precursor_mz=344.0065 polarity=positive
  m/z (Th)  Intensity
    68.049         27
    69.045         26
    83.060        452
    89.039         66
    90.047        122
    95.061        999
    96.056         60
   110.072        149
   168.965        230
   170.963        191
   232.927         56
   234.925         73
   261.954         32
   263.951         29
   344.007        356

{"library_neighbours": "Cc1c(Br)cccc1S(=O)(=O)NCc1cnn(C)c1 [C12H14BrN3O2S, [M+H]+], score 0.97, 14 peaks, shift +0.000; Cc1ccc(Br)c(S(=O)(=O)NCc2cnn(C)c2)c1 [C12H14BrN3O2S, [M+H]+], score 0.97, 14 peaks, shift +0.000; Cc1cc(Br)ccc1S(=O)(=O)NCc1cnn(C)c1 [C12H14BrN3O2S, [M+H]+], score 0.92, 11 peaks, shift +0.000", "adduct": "[M+H]+", "neutral_mass": "342.9990", "formula": "C12H14BrN3O2S", "fragments": "168.965 C7H6Br+; 95.061 C5H7N2+; 83.060 C4H7N2+", "smiles": "Cc1cc(Br)cc(S(=O)(=O)NCc2cnn(C)c2)c1", "instrument": "Bruker timsTOF Pro 2", "collision_energy": "20/40/60 eV combined", "ccs": "175.3"}
